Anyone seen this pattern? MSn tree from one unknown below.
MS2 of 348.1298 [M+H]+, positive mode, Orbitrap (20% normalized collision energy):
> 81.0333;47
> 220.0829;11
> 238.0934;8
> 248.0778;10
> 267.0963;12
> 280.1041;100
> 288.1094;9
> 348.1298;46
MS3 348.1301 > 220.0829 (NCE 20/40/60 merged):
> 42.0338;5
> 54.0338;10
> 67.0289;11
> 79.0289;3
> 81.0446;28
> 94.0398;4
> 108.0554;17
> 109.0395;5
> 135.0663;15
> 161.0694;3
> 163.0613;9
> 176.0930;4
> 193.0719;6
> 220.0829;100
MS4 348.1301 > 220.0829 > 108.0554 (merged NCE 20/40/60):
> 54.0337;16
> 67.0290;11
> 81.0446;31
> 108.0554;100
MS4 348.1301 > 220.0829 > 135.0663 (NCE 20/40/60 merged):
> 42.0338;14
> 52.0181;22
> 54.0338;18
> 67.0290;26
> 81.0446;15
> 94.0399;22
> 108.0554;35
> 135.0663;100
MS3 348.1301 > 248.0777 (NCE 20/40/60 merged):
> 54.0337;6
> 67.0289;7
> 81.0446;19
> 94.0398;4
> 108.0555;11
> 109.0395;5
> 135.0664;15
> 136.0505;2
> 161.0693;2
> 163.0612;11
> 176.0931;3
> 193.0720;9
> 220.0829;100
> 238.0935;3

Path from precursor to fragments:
C15H18N5O5+ -(C6H8O3)-> C9H10N5O2+ -(C3H3NO2)-> C6H7N4+
C15H18N5O5+ -(C5H8O2)-> C10H10N5O3+
formula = C15H17N5O5
smiles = c1(NCc2ccco2)nc2c(c(=O)n(C)c(=O)n2C)n1CC(=O)OC
